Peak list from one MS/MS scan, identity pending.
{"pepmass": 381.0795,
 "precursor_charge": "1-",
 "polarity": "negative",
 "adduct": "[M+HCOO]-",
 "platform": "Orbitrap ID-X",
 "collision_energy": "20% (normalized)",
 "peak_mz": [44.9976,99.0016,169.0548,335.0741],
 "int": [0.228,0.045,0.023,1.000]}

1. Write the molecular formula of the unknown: C15H17ClN4OS
2. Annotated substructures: amide, benzene ring, aryl chloride
3. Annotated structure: Cc1nnc(N2CC(NC(=O)CCc3cccc(Cl)c3)C2)s1
